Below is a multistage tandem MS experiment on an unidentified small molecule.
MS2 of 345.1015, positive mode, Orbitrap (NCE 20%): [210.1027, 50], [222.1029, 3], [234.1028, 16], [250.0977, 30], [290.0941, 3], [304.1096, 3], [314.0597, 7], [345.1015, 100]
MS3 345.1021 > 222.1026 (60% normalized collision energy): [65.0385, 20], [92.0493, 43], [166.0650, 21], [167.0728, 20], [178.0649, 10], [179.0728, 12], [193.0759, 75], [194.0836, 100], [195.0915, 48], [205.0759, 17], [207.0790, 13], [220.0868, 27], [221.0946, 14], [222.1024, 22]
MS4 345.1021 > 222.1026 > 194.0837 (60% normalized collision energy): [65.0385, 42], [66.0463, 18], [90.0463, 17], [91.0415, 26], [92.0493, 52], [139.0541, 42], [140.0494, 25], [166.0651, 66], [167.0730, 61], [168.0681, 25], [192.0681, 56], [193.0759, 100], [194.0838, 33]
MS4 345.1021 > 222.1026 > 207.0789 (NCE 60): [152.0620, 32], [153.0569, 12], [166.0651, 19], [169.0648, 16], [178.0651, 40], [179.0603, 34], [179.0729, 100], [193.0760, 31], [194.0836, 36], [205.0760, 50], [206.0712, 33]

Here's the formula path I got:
C16H17N4O3S+ -(C2H5NO3S)-> C14H12N3+ -(CH2N)-> C13H10N2+
C16H17N4O3S+ -(C2H5NO3S)-> C14H12N3+ -(CH3)-> C13H9N3+
adduct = [M+H]+
formula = C16H16N4O3S
smiles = CNS(=O)(=O)CC(=O)Nc1ccc(-n2ncc3ccccc32)cc1
